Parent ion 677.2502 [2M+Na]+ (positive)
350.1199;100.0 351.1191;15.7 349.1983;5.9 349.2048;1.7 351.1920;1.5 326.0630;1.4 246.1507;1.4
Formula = C14H16F3N5O
Precursor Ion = C28H32F6N10NaO2+
Instrument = Bruker timsTOF Pro 2
Collision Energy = 20 eV
Ccs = 248.0
